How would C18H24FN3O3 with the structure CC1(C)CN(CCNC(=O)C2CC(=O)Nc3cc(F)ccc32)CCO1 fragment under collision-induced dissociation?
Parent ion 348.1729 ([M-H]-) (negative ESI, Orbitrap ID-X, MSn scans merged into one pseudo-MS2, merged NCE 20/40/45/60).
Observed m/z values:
41.003 | 10 C2HO-
41.998 | 4 CNO-
114.035 | 9 C8H4N-
126.035 | 10 C9H4N-
134.041 | 8 C8H5FN-
142.030 | 10 C9H4NO-
146.041 | 9 C9H5FN-
149.028 | 5 C8H4FNO-
162.036 | 37 C9H5FNO-
164.052 | 100 C9H7FNO-
180.047 | 8 C9H7FNO2-
348.173 | 26 C18H23FN3O3-
